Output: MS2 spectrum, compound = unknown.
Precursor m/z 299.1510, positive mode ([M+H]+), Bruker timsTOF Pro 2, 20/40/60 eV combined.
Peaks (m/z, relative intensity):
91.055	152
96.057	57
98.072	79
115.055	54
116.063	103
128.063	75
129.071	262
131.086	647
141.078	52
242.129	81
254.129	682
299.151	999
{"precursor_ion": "C16H19N4O2+", "fragments": "254.129 C15H16N3O+; 131.086 C10H11+; 129.071 C10H9+", "diagnostic_ions": "91.055 = benzyl/tropylium", "formula": "C16H18N4O2", "groups": "amide, benzene ring, pyrazole", "smiles": "NC(=O)Cn1cc(NC(=O)Cc2ccc3c(c2)CCC3)cn1", "name": "N-[1-(carbamoylmethyl)-1H-pyrazol-4-yl]-2-(2,3-dihydro-1H-inden-5-yl)acetamide"}
